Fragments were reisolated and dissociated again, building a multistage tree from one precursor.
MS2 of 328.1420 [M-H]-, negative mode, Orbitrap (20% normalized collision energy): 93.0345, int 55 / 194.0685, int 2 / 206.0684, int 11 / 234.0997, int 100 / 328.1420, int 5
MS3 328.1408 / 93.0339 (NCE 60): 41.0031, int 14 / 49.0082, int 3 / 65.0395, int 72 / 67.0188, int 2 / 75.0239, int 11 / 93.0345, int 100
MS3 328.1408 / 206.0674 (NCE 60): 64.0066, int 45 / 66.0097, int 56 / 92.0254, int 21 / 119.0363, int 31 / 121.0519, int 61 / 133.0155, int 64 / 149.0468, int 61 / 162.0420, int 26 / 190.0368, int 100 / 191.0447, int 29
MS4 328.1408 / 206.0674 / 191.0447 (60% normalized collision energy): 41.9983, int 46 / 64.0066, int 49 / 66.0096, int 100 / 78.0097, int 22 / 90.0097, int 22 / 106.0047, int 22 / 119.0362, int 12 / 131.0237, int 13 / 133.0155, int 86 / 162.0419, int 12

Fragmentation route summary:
C16H18N5O3-, minus C10H13N5O2 gives C6H5O-
C16H18N5O3-, minus C8H10O gives C8H8N5O2-, minus CH3 gives C7H5N5O2-
Predicted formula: C16H19N5O3. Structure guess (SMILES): Cn1c(=O)c2c(nc(N)n2CCCOc2ccccc2)n(C)c1=O.
